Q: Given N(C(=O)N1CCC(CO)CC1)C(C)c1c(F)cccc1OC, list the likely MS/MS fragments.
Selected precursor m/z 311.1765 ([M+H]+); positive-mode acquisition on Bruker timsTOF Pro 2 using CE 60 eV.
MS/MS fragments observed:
77.039 : 61 <C6H5+>, 79.054 : 6 <C6H7+>
97.045 : 7 <C6H6F+>, 101.039 : 9 <C8H5+>
102.046 : 6 <C8H6+>, 103.055 : 100 <C8H7+>
109.045 : 12 <C7H6F+>, 118.042 : 6 <C8H6O+>
123.061 : 7 <C8H8F+>, 137.041 : 6 <C8H6FO+>
138.048 : 25 <C8H7FO+>, 153.072 : 19 <C9H10FO+>
